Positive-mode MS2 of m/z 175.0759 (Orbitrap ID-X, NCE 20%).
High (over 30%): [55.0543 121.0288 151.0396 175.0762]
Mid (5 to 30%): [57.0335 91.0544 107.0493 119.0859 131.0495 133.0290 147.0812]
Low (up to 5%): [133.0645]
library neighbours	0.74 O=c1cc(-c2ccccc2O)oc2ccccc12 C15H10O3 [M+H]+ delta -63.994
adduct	[M+H-H2O]+
candidate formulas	C11H12O3 (+2.8 ppm), C8H13FO4 (-3.1 ppm), C9H14F2S (+4.0 ppm)
formula	C11H12O3
precursor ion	C11H11O2+
name	2-cyclobutoxybenzoic acid
smiles	O=C(O)c1ccccc1OC1CCC1
